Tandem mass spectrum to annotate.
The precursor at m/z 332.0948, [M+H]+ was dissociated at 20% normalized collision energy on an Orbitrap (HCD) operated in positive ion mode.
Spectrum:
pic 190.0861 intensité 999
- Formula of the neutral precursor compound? C17H17NO4S
- SMILES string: CCC(=O)Nc1cc(C(=O)OCC(=O)c2cccs2)ccc1C
